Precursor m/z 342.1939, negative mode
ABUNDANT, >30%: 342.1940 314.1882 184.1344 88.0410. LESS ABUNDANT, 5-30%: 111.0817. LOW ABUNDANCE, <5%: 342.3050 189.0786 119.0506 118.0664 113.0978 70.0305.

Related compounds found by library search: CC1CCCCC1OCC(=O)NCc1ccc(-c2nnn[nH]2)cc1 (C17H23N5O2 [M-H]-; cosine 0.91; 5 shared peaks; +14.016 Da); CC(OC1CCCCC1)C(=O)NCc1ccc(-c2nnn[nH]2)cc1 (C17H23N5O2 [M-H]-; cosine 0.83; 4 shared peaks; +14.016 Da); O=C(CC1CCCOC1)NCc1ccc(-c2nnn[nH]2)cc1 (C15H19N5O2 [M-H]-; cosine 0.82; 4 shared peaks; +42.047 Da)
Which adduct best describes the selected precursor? [M-H]-
Formulas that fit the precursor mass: C9H27FN9O2P (+0.7 ppm), C18H25N5O2 (+1.0 ppm), C14H30FNO7 (+1.6 ppm), C10H29N7O4S (+2.9 ppm), C13H23F2N9 (-9.5 ppm); 28 CHNOPSFCl formulas within 10 ppm
What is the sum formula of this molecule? C18H25N5O2
What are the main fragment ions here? 184.1344 C10H18NO2-; 113.0978 C7H13O-; 111.0817 C7H11O-; 88.0410 C3H6NO2-
Q: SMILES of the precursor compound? CC(OC1CCCCCC1)C(=O)NCc1ccc(-c2nnn[nH]2)cc1
Which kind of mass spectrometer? Bruker timsTOF Pro 2
Energy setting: stepped 20/40/60 eV
Collision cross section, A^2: 189.3
